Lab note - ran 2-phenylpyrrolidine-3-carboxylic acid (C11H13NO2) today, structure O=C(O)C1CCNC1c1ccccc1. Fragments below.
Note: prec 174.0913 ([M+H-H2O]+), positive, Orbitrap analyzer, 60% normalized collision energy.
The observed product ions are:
| mz | INTENSITY | label |
| ----- | ----- | ----- |
| 41.0384 | 0.334 | C3H5+ |
| 65.0383 | 0.089 |  |
| 69.0332 | 0.348 | C4H5O+ |
| 79.0539 | 0.124 | C6H7+ |
| 91.0539 | 1.000 | C7H7+ |
| 95.0488 | 0.085 |  |
| 96.0440 | 0.042 | C5H6NO+ |
| 103.0539 | 0.113 | C8H7+ |
| 106.0648 | 0.123 | C7H8N+ |
| 115.0539 | 0.084 | C9H7+ |
| 116.0617 | 0.039 | C9H8+ |
| 127.0538 | 0.071 | C10H7+ |
| 128.0617 | 0.870 | C10H8+ |
| 129.0695 | 0.151 | C10H9+ |
| 145.0645 | 0.147 | C10H9O+ |
